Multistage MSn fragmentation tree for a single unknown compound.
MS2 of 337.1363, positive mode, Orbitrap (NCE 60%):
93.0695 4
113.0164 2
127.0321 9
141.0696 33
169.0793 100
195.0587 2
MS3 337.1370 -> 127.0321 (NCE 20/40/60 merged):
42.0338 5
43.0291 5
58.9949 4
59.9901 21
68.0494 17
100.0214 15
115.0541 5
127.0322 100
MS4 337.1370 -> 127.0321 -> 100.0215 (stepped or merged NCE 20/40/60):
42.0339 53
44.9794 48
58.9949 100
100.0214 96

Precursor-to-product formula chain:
C20H21N2OS+ -(C15H14O)-> C5H7N2S+ -(CHN)-> C4H6NS+
adduct	[M+H]+
formula	C20H20N2OS
smiles	CC1CCc2nc(NC(=O)Cc3cccc4ccccc34)sc2C1
